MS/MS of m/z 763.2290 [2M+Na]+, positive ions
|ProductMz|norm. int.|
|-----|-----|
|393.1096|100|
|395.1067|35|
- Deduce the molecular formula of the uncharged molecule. C19H19ClN4O2
- MS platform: Bruker timsTOF Pro 2
- Which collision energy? stepped 20/40/60 eV
- CCS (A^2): 274.7
